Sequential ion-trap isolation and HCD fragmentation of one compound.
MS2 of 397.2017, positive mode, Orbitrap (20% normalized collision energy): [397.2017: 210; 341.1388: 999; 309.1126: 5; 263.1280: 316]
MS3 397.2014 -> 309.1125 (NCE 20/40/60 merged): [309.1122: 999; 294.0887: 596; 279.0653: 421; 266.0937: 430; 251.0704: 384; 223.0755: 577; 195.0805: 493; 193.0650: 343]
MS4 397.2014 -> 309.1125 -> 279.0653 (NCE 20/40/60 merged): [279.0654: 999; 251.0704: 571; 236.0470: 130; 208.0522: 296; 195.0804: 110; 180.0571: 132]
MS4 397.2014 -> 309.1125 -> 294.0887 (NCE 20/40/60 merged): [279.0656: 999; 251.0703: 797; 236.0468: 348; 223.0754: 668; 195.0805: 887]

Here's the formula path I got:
C24H29O5+ -(C5H12O)-> C19H17O4+ -(C2H6)-> C17H11O4+
C24H29O5+ -(C5H12O)-> C19H17O4+ -(CH3)-> C18H14O4+
Precursor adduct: [M+H]+
Assigned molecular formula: C24H28O5
Chemical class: Phenylpropanoids and polyketides > Linear 1,3-diarylpropanoids > Chalcones and dihydrochalcones
Inferred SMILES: COc1ccc(C=CC(=O)c2c(OC)cc(OC)c(CC=C(C)C)c2OC)cc1
